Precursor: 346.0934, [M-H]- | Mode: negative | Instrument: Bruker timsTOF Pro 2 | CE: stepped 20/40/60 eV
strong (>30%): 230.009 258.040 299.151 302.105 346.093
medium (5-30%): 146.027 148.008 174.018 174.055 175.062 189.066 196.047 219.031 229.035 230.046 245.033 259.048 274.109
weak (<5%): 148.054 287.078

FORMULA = C17H17NO7
GROUPS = carboxylic acid; amide; methoxy; benzene ring; furan
SMILES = COc1cc(C(=O)NCc2cc(C(=O)O)c(C)o2)cc2c1OCCO2
NAME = 5-{[(8-methoxy-2,3-dihydro-1,4-benzodioxin-6-yl)formamido]methyl}-2-methylfuran-3-carboxylic acid
